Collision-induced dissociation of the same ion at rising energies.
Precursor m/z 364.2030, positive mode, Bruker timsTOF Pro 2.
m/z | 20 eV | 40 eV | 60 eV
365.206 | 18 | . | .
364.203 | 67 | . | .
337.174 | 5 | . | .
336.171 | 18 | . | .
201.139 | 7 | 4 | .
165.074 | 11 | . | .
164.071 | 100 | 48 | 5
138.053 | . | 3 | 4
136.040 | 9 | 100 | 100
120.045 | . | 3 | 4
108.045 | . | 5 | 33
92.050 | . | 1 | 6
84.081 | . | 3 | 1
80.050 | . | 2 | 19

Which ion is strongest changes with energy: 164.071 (C9H10NO2+) at the low end, 136.040 (C7H6NO2+) at the high end.
Question: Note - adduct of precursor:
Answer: [M+H]+
Question: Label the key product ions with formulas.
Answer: 336.171 C20H22N3O2+, 164.071 C9H10NO2+, 136.040 C7H6NO2+, 108.045 C6H6NO+, 80.050 C5H6N+
Question: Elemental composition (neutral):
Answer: C22H25N3O2
Question: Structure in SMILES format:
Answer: CCOc1nc(C)ccc1C(=O)N1CCC(c2c[nH]c3ccccc23)CC1
